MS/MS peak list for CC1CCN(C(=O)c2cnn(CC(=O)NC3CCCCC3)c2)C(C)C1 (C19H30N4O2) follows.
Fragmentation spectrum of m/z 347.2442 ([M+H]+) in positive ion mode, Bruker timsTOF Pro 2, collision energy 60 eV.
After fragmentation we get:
peakList:
  80.0137: 10  # C4H2NO+
  81.0706: 8  # C6H9+
  83.0864: 9  # C6H11+
  94.0406: 16  # C4H4N3+
  95.0249: 94  # C4H3N2O+
  97.0404: 35  # C4H5N2O+
  98.0972: 9  # C6H12N+
  107.0247: 11  # C5H3N2O+
  109.0404: 10  # C5H5N2O+
  112.1132: 14  # C7H14N+
  124.0514: 12  # C5H6N3O+
  125.0359: 6
  134.0359: 11  # C6H4N3O+
  140.1078: 7  # C8H14NO+
  152.0464: 100  # C6H6N3O2+
  234.1240: 15  # C12H16N3O2+
